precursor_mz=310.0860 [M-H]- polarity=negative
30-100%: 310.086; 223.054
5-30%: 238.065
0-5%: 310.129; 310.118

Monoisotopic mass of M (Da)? 311.0940. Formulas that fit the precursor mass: C12H19ClFNO5 (-1.0 ppm), C8H17F4N3O3S (+1.9 ppm), C13H17N3O4S (-2.3 ppm), C15H18ClNO4 (+2.7 ppm); 25 CHNOPSFCl formulas within 5 ppm. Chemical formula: C13H17N3O4S. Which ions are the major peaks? 238.065 C10H12N3O2S-; 223.054 C10H11N2O2S-. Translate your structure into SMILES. C(C)(NS(=O)(=O)c1ccc2c(cnn2C(C)C)c1)C(=O)O. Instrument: Orbitrap ID-X. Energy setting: NCE 20%.
